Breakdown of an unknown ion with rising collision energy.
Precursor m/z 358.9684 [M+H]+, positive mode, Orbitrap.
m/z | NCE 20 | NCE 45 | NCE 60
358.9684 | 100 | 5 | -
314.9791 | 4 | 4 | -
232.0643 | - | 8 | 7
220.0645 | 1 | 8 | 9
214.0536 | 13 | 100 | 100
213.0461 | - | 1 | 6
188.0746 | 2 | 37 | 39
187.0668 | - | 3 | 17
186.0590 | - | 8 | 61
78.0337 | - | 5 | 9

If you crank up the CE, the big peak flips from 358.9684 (C12H9FIN2O2+) to 214.0536 (C12H7FN2O+).
fragments: 214.0536 C12H7FN2O+; 188.0746 C11H9FN2+; 187.0668 C11H8FN2+; 186.0590 C11H7FN2+
formula: C12H8FIN2O2
smiles: O=C(O)c1ccncc1Nc1ccc(I)cc1F
